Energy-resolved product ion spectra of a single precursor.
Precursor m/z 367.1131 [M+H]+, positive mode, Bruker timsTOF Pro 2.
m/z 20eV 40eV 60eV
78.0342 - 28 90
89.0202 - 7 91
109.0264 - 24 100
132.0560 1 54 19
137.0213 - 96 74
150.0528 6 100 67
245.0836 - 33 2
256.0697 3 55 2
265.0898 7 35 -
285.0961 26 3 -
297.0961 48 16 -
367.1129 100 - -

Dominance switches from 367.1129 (C15H14F3N6O2+) to 109.0264 (C4H4F3+) across the collision energy range.
- Write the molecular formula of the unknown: C15H13F3N6O2
- Translate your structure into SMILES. FC(F)(F)C1(c2nc(-c3ccccn3)no2)CCN(Cc2cnon2)C1
